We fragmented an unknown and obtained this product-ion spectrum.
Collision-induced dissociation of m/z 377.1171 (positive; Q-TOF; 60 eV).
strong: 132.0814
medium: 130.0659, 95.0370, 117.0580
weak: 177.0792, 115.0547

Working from [M+H]+: M = 377.1171 - 1.0073 = 376.1098 Da.
Formula: C18H20N2O5S, +1.4 ppm, RDBE 10 (one of 135 candidates at 10 ppm).
Explaining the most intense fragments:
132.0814 C9H10N+, loss of C9H11NO5S
130.0659 C9H8N+, loss of C9H13NO5S
117.0580 C8H7N+, loss of C10H14NO5S
95.0370 C5H5NO+, loss of C13H16NO4S
Correct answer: CC(C)Oc1ccc(S(=O)(=O)N2CCC(C(=O)O)c3ccccc32)cn1 with formula C18H20N2O5S
